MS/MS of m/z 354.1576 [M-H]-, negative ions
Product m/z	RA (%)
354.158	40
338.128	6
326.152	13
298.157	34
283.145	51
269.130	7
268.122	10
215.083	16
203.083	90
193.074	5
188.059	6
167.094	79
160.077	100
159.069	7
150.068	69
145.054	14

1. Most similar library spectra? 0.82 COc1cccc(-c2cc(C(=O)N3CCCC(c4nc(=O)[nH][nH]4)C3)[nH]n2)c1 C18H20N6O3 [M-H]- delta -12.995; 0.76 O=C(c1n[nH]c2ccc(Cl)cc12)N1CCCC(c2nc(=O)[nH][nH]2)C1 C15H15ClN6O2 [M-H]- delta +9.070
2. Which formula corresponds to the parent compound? C18H21N5O3
3. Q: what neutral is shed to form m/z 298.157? CN2O
4. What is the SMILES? CC1(C)C(=O)Nc2ccc(C(=O)N3CCCCC3c3nc(=O)[nH][nH]3)cc21
5. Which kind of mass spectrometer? Bruker timsTOF Pro 2
6. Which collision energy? 40 eV
7. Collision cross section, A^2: 188.4
